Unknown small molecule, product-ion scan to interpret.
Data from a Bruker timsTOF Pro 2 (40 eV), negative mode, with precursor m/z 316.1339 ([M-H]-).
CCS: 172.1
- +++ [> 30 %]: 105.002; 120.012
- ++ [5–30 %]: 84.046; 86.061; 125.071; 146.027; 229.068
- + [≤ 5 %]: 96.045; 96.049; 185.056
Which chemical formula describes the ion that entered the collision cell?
C13H22N3O4S-
Deduce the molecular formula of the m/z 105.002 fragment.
C3H5O2S-
Lost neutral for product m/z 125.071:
C7H13NO3S
Which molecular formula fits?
C13H23N3O4S
Proposed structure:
O=C(NC1CCCN(S(=O)(=O)C2CC2)C1)N1CCOCC1
Q: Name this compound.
N-[(3R)-1-(cyclopropanesulfonyl)piperidin-3-yl]morpholine-4-carboxamide
